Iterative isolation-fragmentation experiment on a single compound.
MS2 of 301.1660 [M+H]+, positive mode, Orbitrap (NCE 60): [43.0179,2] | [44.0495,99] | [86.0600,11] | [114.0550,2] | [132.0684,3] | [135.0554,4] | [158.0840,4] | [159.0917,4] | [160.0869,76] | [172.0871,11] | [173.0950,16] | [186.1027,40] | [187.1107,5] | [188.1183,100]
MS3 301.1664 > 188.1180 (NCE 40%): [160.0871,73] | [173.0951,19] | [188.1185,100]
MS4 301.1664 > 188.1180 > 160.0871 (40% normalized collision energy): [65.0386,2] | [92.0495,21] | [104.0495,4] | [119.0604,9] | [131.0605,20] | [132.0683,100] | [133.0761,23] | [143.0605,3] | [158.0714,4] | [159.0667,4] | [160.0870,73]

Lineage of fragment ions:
C16H21N4O2+ -(C5H7NO2)-> C11H14N3+ -(C2H4)-> C9H10N3+
- Formula: C16H20N4O2
- Tentative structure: c1cc2c(c3ncn(C)c13)CCCN2C(=O)CN(C)C(C)=O
